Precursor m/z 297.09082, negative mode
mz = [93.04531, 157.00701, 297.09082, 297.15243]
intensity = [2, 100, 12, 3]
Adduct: [M-H]-
Formula: C13H18N2O4S
Precursor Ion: C13H17N2O4S-
Fragments: 157.00701 C5H5N2O2S-
Smiles: O=C(O)C1CCC(CNS(=O)(=O)c2cccnc2)CC1
Instrument: Orbitrap ID-X
Collision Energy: NCE 30%
